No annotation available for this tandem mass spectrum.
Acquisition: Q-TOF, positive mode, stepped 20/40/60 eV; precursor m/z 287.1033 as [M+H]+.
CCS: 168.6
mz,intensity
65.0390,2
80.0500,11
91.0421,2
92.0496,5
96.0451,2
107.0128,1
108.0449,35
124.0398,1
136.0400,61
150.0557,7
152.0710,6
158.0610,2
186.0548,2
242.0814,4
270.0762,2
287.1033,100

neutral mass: 286.0954
precursor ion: C15H15N2O4+
fragments: 242.0814 C14H12NO3+, 152.0710 C8H10NO2+, 150.0557 C8H8NO2+, 136.0400 C7H6NO2+, 108.0449 C6H6NO+, 92.0496 C6H6N+, 80.0500 C5H6N+
neutral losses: CH3NO (formamide (or NH3 + CO)) to 242.0814
formula: C15H14N2O4
rdbe: 10
groups: amide, benzene ring, pyridine
smiles: Cc1cc(=O)[nH]cc1C(=O)Nc1ccc2c(c1)OCCO2
